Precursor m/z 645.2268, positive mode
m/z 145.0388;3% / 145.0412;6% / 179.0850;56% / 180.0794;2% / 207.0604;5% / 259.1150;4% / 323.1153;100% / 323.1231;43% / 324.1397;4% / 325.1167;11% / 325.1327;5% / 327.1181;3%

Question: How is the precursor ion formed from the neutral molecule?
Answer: [2M+H]+
Question: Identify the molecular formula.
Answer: C14H18N4O3S
Question: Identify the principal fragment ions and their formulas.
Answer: 179.0850 C6H15N2O2S+; 145.0412 C8H5N2O+
Question: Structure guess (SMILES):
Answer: CS(=O)(=O)N1CCCN(C(=O)c2n[nH]c3ccccc23)CC1
Question: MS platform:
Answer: Bruker timsTOF Pro 2
Question: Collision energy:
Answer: 40 eV
Question: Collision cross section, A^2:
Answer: 233.6
